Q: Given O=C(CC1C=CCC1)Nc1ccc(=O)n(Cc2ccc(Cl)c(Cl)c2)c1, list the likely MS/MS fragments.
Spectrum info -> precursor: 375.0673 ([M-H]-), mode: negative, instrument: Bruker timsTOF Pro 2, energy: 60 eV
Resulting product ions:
135.020=100 108.034=70 107.025=11 172.076=4
